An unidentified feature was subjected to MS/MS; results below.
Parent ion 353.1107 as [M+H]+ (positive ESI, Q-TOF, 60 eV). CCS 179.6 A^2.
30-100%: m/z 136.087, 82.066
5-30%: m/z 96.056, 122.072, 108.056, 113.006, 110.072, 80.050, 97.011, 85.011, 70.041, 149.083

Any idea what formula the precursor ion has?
C15H21N4O2S2+
Peak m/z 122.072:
C6H8N3+
Molecular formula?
C15H20N4O2S2
Rings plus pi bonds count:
8
Q: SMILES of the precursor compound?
Cc1csc(S(=O)(=O)N2CCC(c3nncn3C3CC3)CC2)c1
What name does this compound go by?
4-(4-cyclopropyl-4H-1,2,4-triazol-3-yl)-1-[(4-methylthiophen-2-yl)sulfonyl]piperidine
